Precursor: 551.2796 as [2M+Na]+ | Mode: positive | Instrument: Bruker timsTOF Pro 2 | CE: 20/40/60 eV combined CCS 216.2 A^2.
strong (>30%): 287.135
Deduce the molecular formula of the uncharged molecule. C12H19F3N2O.
